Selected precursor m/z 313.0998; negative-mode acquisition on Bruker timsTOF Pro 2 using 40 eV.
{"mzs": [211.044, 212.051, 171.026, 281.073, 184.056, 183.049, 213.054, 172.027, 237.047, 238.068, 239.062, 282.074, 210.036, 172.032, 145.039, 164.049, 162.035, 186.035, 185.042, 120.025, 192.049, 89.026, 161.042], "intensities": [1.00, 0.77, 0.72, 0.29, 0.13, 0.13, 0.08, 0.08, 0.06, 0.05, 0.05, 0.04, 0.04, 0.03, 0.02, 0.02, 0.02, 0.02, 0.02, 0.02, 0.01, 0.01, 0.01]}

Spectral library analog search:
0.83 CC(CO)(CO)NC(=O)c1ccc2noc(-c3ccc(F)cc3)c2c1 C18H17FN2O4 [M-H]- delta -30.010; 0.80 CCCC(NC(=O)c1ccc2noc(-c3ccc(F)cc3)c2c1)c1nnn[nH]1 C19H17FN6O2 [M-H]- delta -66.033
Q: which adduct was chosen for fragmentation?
[M-H]-
Possible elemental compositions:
C19H19ClO2 (-0.9 ppm), C17H15FN2O3 (+1.3 ppm), C13H24Cl2O4 (+6.1 ppm); 53 CHNOPSFCl formulas within 10 ppm
Determine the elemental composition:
C17H15FN2O3
What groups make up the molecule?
amide, alcohol, benzene ring, aryl fluoride
Connectivity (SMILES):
CC(CO)NC(=O)c1ccc2noc(-c3ccc(F)cc3)c2c1
Exam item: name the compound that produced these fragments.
3-(4-fluorophenyl)-N-[(2S)-1-hydroxypropan-2-yl]-2,1-benzoxazole-5-carboxamide
